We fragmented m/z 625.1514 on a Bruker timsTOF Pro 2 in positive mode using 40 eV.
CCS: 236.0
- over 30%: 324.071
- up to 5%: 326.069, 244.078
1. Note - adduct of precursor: [2M+Na]+
2. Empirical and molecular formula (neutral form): C13H19NO3S2
